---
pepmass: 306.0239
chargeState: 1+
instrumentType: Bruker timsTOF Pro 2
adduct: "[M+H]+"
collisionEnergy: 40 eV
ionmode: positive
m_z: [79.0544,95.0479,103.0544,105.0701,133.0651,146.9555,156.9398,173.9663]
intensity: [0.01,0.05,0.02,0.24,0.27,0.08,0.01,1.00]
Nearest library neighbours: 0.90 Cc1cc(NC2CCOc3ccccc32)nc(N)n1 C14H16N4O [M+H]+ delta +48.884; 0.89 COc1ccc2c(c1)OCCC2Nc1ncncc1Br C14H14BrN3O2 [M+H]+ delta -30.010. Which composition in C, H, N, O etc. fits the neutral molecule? C13H12BrN3O. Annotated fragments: 173.9663 C4H5BrN3+; 133.0651 C9H9O+; 105.0701 C8H9+. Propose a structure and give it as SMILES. Brc1cncnc1NC1CCOc2ccccc21.
